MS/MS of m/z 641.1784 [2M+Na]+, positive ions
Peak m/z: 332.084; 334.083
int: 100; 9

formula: C17H15N3OS
precursor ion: C34H30N6NaO2S2+
instrument: Bruker timsTOF Pro 2
collision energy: 40 eV
ccs: 237.7
